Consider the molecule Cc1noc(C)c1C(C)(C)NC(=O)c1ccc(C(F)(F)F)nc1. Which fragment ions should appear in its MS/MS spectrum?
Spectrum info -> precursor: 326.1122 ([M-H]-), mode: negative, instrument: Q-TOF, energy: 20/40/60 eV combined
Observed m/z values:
96.0437 | 4 <C5H6NO->
146.0216 | 22 <C6H3F3N->
189.0282 | 100 <C7H4F3N2O->
326.1125 | 66 <C15H15F3N3O2->
